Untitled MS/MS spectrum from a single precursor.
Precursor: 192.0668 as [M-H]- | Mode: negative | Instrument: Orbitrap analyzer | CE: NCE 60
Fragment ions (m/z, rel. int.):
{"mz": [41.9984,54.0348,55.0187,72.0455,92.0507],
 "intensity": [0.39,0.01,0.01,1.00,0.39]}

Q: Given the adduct [M-H]-, what is the neutral mass? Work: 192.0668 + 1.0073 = 193.0741 Da.
Considering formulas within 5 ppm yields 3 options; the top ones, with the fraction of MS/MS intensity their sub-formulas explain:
C10H11NO3 +0.9 ppm, 100%
C8H13F2NS +2.1 ppm, 22%
C7H12FNO4 -5.0 ppm, 78%
Fragments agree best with C10H11NO3, which has 6 rings plus double bonds and a +0.9 ppm error.
Given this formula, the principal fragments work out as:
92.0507 C6H6N-, loss of C4H4O3
72.0455 C3H6NO-, loss of C7H4O2
41.9984 CNO-, loss of C9H10O2; cyanate
These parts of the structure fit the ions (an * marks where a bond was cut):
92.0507 *Nc1cccc(*)c1
72.0455 *NC(=O)CC
Hence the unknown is CCC(=O)Nc1cccc(C(=O)O)c1, corresponding to C10H11NO3.
